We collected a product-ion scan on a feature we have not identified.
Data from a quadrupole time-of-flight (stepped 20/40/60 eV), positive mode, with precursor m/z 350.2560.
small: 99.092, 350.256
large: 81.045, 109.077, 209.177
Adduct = [M+H]+
Formula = C18H31N5O2
Smiles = CCn1cc(CN2CCCN(C(=O)NC3CCCC3OC)CC2)cn1
Name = 4-[(1-ethyl-1H-pyrazol-4-yl)methyl]-N-[(1R,2R)-2-methoxycyclopentyl]-1,4-diazepane-1-carboxamide
